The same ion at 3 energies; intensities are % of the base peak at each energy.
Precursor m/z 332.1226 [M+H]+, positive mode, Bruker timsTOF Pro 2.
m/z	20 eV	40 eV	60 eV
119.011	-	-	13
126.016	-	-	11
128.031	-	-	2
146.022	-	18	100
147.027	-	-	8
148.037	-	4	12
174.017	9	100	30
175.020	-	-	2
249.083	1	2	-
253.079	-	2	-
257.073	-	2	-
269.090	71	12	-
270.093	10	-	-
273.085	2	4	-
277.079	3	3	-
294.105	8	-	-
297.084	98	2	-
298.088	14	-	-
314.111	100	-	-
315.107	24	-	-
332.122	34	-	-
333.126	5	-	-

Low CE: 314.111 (C14H15F3N3O2+) most intense. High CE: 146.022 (C6H3F3N+) most intense.
1. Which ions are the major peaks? 314.111 C14H15F3N3O2+, 297.084 C14H12F3N2O2+, 269.090 C13H12F3N2O+, 174.017 C7H3F3NO+, 148.037 C6H5F3N+, 146.022 C6H3F3N+
2. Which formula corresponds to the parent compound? C14H16F3N3O3
3. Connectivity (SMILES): NC(=O)CC1(O)CCCN(C(=O)c2ccncc2C(F)(F)F)C1
